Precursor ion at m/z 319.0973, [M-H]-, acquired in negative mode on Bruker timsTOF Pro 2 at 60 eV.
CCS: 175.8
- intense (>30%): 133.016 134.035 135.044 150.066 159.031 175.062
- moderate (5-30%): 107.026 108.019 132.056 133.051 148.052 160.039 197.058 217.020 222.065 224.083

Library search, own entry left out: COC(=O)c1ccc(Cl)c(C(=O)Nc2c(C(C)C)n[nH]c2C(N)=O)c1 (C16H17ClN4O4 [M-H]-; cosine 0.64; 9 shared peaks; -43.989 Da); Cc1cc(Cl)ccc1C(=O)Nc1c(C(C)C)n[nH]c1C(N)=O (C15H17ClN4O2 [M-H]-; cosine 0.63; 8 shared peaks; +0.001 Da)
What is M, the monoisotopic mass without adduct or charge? 320.1040
Which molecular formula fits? C15H17ClN4O2
Ion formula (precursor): C15H16ClN4O2-
Which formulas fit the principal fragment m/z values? 175.062 C8H7N4O-, 159.031 C7H3N4O-, 150.066 C7H8N3O-, 134.035 C6H4N3O-, 133.016 C5HN4O-
Moieties: amide; benzene ring; pyrazole; aryl chloride
Which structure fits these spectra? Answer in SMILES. Cc1ccc(C(=O)Nc2c(C(C)C)n[nH]c2C(N)=O)c(Cl)c1
